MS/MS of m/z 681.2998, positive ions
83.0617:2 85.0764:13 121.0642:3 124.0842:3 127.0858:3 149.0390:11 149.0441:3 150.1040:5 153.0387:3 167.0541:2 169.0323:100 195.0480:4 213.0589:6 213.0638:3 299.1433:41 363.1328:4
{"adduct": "[2M+H]+", "formula": "C16H24N2O4S", "fragments": "213.0589 C10H13O3S+; 195.0480 C10H11O2S+; 169.0323 C8H9O2S+; 127.0858 C6H11N2O+; 85.0764 C4H9N2+", "smiles": "CCOc1cc(C)c(C)cc1S(=O)(=O)N1CCN(C(C)=O)CC1", "name": "1-[4-(2-ethoxy-4,5-dimethylbenzenesulfonyl)piperazin-1-yl]ethan-1-one", "instrument": "Bruker timsTOF Pro 2", "collision_energy": "60 eV", "ccs": "257.0"}
